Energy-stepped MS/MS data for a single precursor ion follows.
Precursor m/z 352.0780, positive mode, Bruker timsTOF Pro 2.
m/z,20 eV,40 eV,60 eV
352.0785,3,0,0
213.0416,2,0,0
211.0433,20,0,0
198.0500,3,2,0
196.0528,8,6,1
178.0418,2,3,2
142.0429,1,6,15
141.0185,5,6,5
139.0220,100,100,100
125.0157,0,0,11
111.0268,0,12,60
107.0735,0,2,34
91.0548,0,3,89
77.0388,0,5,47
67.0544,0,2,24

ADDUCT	[M+H]+
FRAGMENTS	211.0433 C10H11O3S+; 142.0429 C7H9ClN+; 139.0220 C7H7OS+; 125.0157 C7H6Cl+; 111.0268 C6H7S+; 107.0735 C7H9N+; 91.0548 C7H7+; 77.0388 C6H5+
FORMULA	C17H18ClNO3S
SMILES	Cc1ccc(S(=O)(=O)CCC(=O)Nc2cccc(Cl)c2C)cc1
NAME	N-(3-chloro-2-methylphenyl)-3-(4-methylbenzenesulfonyl)propanamide
